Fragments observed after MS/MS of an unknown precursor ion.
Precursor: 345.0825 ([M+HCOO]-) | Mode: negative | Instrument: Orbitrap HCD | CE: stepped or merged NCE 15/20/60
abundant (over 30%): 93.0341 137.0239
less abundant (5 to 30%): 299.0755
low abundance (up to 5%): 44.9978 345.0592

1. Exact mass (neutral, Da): 300.0845
2. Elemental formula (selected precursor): C14H17O10-
3. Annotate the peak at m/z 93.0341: C6H5O-
4. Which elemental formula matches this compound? C13H16O8
5. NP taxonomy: Shikimates and Phenylpropanoids > Phenolic acids (C6-C1) > Simple phenolic acids
6. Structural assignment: c1(C(=O)O)ccc(OC2OC(CO)C(O)C(O)C2O)cc1
7. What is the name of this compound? 4-(beta-D-glucosyloxy)benzoic acid
